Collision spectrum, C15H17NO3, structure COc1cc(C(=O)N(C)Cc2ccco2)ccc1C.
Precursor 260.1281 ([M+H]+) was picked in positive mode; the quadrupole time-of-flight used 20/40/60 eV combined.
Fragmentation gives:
77.039 <33> (C6H5+)
81.034 <452> (C5H5O+)
91.055 <137> (C7H7+)
121.065 <89> (C8H9O+)
135.081 <65>
149.060 <1000> (C9H9O2+)
260.129 <24> (C15H18NO3+)
CCS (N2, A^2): 226.9
